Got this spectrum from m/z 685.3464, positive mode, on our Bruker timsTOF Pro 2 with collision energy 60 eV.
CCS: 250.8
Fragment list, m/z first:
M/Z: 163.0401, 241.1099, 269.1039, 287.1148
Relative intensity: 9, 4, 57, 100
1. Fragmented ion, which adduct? [2M+H]+
2. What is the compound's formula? C18H22N4O3
3. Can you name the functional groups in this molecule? ester, amide, benzene ring
4. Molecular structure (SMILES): Cc1cc(C(=O)OC(C)(C)C)cc(C(=O)N2CCn3cnnc3C2)c1
